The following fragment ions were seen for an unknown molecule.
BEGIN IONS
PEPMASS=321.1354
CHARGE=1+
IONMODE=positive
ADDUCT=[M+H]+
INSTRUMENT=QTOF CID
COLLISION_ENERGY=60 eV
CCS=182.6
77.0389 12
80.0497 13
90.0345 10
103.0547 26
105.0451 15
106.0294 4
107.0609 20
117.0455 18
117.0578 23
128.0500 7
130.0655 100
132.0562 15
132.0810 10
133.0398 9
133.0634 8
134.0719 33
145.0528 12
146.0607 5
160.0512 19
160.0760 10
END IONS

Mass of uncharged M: 320.1273
Which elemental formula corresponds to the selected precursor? C18H17N4O2+
List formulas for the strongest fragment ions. 160.0512 C8H6N3O+; 134.0719 C7H8N3+; 132.0810 C9H10N+; 132.0562 C7H6N3+; 130.0655 C9H8N+; 117.0578 C8H7N+; 117.0455 C7H5N2+; 77.0389 C6H5+
Fragment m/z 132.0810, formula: C9H10N+
From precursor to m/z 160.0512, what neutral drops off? C10H11NO
Which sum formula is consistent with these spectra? C18H16N4O2
How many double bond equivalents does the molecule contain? 13
Propose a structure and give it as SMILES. COc1cccc2[nH]cc(CC(=O)Nc3cccc4cn[nH]c34)c12
